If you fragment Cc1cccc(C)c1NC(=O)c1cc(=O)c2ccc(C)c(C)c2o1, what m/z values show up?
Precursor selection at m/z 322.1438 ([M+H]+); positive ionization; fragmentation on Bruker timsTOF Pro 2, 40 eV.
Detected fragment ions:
175.0759:999[C11H11O2+] 304.1337:411[C20H18NO2+] 149.0604:289 105.0707:229[C8H9+] 191.0707:211 322.1444:168[C20H20NO3+] 294.1496:117[C19H20NO2+] 119.0865:110 144.0814:72 123.0814:68 172.0764:53[C11H10NO+] 156.0817:50 79.0555:43 77.0397:43[C6H5+]
